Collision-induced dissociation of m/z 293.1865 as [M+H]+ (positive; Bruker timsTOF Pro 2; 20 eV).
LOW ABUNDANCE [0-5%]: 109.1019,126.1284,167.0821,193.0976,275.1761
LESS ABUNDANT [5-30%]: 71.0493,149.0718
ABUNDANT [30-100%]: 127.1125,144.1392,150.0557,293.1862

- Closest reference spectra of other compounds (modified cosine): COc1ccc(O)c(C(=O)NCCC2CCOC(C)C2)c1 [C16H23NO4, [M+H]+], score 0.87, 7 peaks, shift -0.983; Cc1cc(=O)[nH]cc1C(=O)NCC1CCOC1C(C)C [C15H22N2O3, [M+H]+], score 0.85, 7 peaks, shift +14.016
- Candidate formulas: C9H24N8OS (-0.5 ppm), C16H24N2O3 (+1.8 ppm), C13H25FN2O4 (-2.1 ppm), C14H21FN6 (-6.7 ppm), C16H27ClF2 (+7.8 ppm); 13 CHNOPSFCl formulas within 10 ppm
- Top-ranked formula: C16H24N2O3
- SMILES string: C1(CCC(C)NC(=O)c2c(C)cc(C)[nH]c2=O)CCCO1
